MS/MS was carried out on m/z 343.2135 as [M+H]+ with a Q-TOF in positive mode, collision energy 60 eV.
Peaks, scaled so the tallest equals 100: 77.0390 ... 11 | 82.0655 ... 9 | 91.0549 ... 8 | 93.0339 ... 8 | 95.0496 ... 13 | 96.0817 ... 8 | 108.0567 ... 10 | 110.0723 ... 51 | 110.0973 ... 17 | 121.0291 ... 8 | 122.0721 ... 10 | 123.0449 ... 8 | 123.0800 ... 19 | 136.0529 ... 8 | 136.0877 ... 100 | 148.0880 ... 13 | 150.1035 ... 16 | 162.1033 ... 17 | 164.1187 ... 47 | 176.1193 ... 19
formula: C19H26N4O2
smiles: COc1ccccc1OCCN1CCCC(c2nnc3n2CCC3)C1
